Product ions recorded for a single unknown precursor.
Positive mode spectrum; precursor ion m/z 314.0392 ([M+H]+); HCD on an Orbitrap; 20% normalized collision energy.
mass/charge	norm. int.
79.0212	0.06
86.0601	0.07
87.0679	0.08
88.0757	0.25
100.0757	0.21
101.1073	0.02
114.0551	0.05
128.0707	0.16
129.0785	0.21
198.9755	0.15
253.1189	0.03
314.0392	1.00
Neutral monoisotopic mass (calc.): 313.0314. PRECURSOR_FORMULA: C13H17BrNO3+. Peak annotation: 198.9755 C8H8BrO+; 129.0785 C6H11NO2+; 128.0707 C6H10NO2+; 114.0551 C5H8NO2+; 100.0757 C5H10NO+; 88.0757 C4H10NO+; 87.0679 C4H9NO+; 86.0601 C4H8NO+. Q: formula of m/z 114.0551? C5H8NO2+. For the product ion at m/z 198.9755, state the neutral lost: C5H9NO2. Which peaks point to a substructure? 100.0757 = methylene-morpholinium. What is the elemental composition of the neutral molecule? C13H16BrNO3. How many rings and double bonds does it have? 6. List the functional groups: amide; benzene ring; morpholine; aryl bromide. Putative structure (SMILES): Cc1ccc(OCC(=O)N2CCOCC2)c(Br)c1.
